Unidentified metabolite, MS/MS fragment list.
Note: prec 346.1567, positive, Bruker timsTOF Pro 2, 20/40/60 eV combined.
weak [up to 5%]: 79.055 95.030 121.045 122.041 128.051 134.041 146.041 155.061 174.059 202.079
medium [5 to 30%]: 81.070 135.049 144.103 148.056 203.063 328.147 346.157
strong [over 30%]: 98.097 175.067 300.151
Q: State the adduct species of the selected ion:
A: [M+H]+
Q: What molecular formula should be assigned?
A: C18H20FN3O3
Q: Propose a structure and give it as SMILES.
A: O=C(Cc1ccn(-c2ccc(F)cc2)n1)NC1(C(=O)O)CCCCC1
